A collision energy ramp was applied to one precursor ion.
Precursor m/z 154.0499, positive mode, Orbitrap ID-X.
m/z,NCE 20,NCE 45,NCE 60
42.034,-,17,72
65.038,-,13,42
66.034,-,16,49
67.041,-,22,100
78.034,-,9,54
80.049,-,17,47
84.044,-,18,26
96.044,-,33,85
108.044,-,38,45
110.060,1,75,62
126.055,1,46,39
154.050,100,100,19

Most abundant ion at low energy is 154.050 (C7H8NO3+); at high energy it is 67.041 (C4H5N+).
1. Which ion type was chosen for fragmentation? [M+H]+
2. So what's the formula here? C7H7NO3
3. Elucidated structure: Cn1ccc(C(=O)O)cc1=O
